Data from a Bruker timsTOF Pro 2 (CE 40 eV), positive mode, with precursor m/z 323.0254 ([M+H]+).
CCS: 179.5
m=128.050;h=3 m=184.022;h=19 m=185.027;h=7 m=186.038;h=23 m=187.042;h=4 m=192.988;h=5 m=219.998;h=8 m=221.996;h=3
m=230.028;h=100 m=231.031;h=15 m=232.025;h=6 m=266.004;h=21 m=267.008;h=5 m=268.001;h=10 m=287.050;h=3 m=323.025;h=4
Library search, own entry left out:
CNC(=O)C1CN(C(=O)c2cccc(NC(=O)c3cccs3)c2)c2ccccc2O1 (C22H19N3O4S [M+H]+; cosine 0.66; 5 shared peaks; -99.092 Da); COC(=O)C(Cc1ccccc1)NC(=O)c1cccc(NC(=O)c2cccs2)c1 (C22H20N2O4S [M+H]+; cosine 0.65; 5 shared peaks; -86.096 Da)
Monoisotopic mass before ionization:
322.0179
Q: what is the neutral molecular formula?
C14H11ClN2O3S
What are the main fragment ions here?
287.050 C14H11N2O3S+; 266.004 C12H9ClNO2S+; 230.028 C12H8NO2S+; 219.998 C11H7ClNS+; 186.038 C11H8NS+; 184.022 C11H6NS+
Q: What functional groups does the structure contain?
carboxylic acid, amide, benzene ring, thiazole, aryl chloride
Can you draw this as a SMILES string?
C(=O)(NC)c1cnc(C=Cc2ccc(C(=O)O)cc2Cl)s1
